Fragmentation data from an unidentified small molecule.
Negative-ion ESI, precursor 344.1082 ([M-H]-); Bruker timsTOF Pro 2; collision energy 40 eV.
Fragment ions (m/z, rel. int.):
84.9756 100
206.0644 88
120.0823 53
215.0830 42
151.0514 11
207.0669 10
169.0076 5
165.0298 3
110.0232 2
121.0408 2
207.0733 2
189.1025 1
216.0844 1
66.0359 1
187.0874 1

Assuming [M-H]-, what neutral mass results? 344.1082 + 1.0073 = 345.1155 Da.
Formula: C17H19N3O3S, +2.2 ppm, RDBE 10 (one of 73 candidates at 10 ppm).
Diagnostic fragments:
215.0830 C12H11N2O2-, loss of C5H7NOS
206.0644 C11H12NOS-, loss of C6H6N2O2
169.0076 C6H5N2O2S-, loss of C11H13NO
165.0298 C7H5N2O3-, loss of C10H13NS
151.0514 C7H7N2O2-, loss of C10H11NOS
120.0823 C8H10N-, loss of C9H8N2O3S
84.9756 C3HOS-, loss of C14H17N3O2
Fragment-to-structure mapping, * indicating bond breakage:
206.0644 *SCC(*)C(=O)Nc1ccc(C)cc1C
169.0076 *SCN(*)C(=O)c1cc(C)no1
120.0823 *Nc1ccc(C)cc1C
Final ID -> Cc1ccc(NC(=O)C2CSCN2C(=O)c2cc(C)no2)c(C)c1 | C17H19N3O3S
